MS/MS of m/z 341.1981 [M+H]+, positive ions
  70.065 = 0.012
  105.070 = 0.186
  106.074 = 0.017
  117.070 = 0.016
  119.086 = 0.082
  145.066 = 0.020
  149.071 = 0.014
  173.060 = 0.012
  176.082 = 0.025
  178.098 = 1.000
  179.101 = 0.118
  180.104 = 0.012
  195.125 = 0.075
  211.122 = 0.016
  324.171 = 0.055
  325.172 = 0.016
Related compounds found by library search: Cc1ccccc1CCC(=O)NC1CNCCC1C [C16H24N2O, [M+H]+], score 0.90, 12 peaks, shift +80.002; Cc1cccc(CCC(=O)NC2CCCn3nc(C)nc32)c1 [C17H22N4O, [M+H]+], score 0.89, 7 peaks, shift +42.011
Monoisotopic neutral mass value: 340.1899
Candidate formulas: C12H24N10S (+0.6 ppm), C17H29N2O3P (-2.2 ppm), C19H24N4O2 (+2.6 ppm); 37 CHNOPSFCl formulas within 10 ppm
What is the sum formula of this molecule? C19H24N4O2
What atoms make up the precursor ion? C19H25N4O2+
Major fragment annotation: 324.171 C19H22N3O2+, 195.125 C9H15N4O+, 178.098 C9H12N3O+, 119.086 C9H11+, 105.070 C8H9+
What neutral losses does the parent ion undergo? H3N (ammonia) to 324.171
Connectivity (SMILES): Cc1ccc(CCC(=O)N2CCCC(c3cc(C(N)=O)[nH]n3)C2)cc1
Instrument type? Bruker timsTOF Pro 2
CE: 40 eV
CCS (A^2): 173.5
